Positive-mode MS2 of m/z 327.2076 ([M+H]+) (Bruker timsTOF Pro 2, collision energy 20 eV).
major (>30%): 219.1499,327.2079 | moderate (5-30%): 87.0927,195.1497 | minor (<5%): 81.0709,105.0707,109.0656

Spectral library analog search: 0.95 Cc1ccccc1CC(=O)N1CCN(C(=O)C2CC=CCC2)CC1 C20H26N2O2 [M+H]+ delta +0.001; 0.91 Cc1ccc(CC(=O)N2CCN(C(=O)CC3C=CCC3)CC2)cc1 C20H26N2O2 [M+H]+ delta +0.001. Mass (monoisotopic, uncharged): 326.1994. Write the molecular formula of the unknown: C20H26N2O2. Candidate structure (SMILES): C(=O)(Cc1ccc(C)cc1)N1CCN(C(=O)C2CC=CCC2)CC1.
